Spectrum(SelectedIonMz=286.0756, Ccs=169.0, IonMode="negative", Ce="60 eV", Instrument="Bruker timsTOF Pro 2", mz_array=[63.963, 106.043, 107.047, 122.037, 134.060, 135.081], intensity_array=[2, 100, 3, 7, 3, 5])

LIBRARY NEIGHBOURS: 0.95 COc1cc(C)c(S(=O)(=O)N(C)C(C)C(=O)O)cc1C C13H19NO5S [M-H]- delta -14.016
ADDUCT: [M-H]-
NEUTRAL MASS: 287.0827
FORMULA: C12H17NO5S
RDBE: 5
SMILES: CCOc1ccc(S(=O)(=O)N(C)CC(=O)O)c(C)c1
